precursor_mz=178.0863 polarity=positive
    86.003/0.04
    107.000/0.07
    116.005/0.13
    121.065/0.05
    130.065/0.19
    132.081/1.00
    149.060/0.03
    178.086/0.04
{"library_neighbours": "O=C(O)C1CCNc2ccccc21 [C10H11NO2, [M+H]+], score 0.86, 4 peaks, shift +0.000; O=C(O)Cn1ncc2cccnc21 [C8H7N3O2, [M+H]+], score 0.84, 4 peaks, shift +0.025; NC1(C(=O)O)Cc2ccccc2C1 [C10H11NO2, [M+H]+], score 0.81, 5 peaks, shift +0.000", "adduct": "[M+H]+", "formula": "C10H11NO2", "smiles": "O=C(O)C1CNCc2ccccc21", "instrument": "Orbitrap ID-X", "collision_energy": "NCE 30"}
